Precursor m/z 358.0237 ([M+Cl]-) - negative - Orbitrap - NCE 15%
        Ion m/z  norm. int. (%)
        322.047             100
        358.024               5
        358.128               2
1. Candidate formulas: C11H12F3N3O3S (-2.6 ppm), C10H10N7O4P (+3.4 ppm), C12H16F2NO3PS (-4.2 ppm), C14H14NO6P (-4.9 ppm); 40 CHNOPSFCl formulas within 5 ppm
2. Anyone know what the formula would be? C11H12F3N3O3S
3. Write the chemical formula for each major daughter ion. 322.047 C11H11F3N3O3S-
4. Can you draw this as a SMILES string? Cc1nc(C(=O)NC2CCS(=O)(=O)C2)cc(C(F)(F)F)n1
